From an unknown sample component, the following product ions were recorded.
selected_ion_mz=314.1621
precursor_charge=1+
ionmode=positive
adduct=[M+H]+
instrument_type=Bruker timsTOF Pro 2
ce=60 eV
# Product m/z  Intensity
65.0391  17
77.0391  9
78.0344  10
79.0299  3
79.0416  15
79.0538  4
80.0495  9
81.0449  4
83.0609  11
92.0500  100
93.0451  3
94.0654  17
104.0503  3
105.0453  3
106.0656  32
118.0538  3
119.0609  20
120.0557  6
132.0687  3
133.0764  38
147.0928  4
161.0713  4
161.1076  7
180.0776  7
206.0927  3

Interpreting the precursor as [M+H]+ gives M = 314.1621 - 1.0073, i.e. 313.1548 Da.
Of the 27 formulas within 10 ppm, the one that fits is C16H19N5O2 (+3.0 ppm, RDBE 10).
Explained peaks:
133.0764 C8H9N2+, loss of C8H11N3O2
119.0609 C7H7N2+, loss of C9H13N3O2
106.0656 C7H8N+, loss of C9H12N4O2
94.0654 C6H8N+, loss of C10H12N4O2
92.0500 C6H6N+, loss of C10H14N4O2
83.0609 C4H7N2+, loss of C12H13N3O2
79.0416 C5H5N+, loss of C11H15N4O2
78.0344 C5H4N+, loss of C11H16N4O2
65.0391 C5H5+, loss of C11H15N5O2
Pretty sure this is methyl 6-{4-[(pyridin-3-yl)methyl]piperazin-1-yl}pyridazine-3-carboxylate, C16H19N5O2, SMILES c1ncccc1CN1CCN(c2ccc(C(=O)OC)nn2)CC1.
